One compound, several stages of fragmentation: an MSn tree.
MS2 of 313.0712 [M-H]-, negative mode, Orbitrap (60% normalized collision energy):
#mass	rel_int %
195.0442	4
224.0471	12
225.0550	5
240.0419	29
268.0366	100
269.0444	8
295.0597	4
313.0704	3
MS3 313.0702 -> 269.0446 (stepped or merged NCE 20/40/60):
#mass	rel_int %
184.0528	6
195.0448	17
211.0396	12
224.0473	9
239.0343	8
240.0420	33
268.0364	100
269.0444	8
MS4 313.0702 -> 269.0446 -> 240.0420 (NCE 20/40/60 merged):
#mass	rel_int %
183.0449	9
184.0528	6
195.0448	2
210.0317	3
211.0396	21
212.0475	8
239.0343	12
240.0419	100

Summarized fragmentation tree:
C17H13O6- -(C2H4O)-> C15H9O5- -(CHO)-> C14H8O4-
{"formula": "C17H14O6", "name": "1,3,8-trihydroxy-6-[(2S)-2-hydroxypropyl]anthracene-9,10-dione", "smiles": "CC(O)Cc1cc(O)c2c(c1)C(=O)c1cc(O)cc(O)c1C2=O", "reported_from": "Penicillium restrictum, Penicillium oxalicum, Echinaster echinophorus, Echinaster brasiliensis"}
